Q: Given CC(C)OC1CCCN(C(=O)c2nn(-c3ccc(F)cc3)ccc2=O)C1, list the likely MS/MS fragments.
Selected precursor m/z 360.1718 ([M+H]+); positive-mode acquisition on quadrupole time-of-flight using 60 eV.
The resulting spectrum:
strong (>30%): 134.041 160.044 189.046
medium (5-30%): 95.030 107.030 141.045 161.051
